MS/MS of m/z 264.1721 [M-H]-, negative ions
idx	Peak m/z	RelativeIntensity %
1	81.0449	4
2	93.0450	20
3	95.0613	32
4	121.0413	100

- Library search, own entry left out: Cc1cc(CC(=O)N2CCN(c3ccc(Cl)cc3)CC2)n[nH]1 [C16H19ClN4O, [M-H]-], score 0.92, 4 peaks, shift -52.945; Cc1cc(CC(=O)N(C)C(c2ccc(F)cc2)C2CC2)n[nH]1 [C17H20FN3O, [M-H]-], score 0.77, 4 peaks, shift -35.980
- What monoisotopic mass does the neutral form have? 265.1790
- Formula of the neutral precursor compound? C14H23N3O2
- Key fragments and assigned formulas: 121.0413 C6H5N2O-, 95.0613 C5H7N2-, 93.0450 C5H5N2-, 81.0449 C4H5N2-
- Can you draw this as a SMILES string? Cc1cc(CC(=O)N2CCC(CO)(C(C)C)C2)n[nH]1
- Identity: 1-[3-(hydroxymethyl)-3-(propan-2-yl)pyrrolidin-1-yl]-2-(5-methyl-1H-pyrazol-3-yl)ethan-1-one
- Instrument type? Bruker timsTOF Pro 2
- Collision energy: 40 eV
- Collision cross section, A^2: 163.8
